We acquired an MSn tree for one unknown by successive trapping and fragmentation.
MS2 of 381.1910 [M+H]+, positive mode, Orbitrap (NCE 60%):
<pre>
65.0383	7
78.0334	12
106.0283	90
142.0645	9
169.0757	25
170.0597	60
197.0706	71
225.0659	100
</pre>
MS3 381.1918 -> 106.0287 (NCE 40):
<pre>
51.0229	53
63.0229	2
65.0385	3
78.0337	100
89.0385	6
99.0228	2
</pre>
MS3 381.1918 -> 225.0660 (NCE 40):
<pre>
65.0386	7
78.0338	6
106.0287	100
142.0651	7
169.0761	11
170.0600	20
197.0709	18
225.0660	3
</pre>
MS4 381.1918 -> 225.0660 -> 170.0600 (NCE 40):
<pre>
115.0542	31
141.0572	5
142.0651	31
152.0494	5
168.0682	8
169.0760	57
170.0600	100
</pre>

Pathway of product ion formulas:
C21H25N4O3+ -(C15H21N3O2)-> C6H4NO+
C21H25N4O3+ -(C8H16N2O)-> C13H9N2O2+ -(C2HNO)-> C11H8NO+
Molecular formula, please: C21H24N4O3
Which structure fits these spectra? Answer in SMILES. CCC(=O)N1CCCN(C(=O)c2cccc(NC(=O)c3cccnc3)c2)CC1
